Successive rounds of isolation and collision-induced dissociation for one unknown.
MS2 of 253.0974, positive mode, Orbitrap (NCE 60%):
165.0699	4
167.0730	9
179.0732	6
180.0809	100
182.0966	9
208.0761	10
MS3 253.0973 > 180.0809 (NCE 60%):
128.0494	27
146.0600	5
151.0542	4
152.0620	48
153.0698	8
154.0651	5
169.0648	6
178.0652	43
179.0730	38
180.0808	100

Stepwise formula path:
C15H13N2O2+ -(C2H3NO2)-> C13H10N+
Adduct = [M+H]+
Formula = C15H12N2O2
Class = Dibenzazepines
Smiles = NC(=O)N1c2ccccc2CC(=O)c2ccccc21
Name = Oxcarbazepine
